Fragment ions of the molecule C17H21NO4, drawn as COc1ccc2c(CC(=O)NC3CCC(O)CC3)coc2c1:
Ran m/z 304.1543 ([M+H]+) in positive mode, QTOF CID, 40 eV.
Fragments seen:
77.040 / 3 C6H5+; 79.055 / 10 C6H7+;
81.071 / 24 C6H9+; 103.055 / 3 C8H7+;
105.071 / 15 C8H9+; 120.058 / 4 C8H8O+;
133.065 / 6 C9H9O+; 135.081 / 53 C9H11O+;
136.076 / 6 C8H10NO+; 147.045 / 3 C9H7O2+;
148.053 / 6 C9H8O2+; 161.061 / 100 C10H9O2+;
163.076 / 26 C10H11O2+; 164.071 / 4 C9H10NO2+;
189.055 / 4 C11H9O3+; 206.082 / 2 C11H12NO3+
